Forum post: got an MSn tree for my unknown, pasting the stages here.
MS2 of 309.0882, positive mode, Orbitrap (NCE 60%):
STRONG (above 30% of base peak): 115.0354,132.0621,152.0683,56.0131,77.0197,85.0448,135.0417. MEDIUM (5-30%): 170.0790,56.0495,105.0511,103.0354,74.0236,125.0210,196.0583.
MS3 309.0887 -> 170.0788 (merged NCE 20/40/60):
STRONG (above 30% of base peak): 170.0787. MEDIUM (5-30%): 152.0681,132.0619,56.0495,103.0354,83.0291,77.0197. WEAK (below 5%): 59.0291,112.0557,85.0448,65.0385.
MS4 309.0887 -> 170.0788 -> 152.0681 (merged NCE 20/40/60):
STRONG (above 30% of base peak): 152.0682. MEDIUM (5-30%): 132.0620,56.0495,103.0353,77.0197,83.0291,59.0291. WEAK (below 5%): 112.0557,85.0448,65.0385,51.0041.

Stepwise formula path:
C12H16F3N2O2S+ -(C6H5NOS)-> C6H11F3NO+ -(H2O)-> C6H9F3N+
ADDUCT	[M+H]+
FORMULA	C12H15F3N2O2S
SMILES	Cc1cscc1NC(=O)N1CCC(O)(C(F)(F)F)CC1
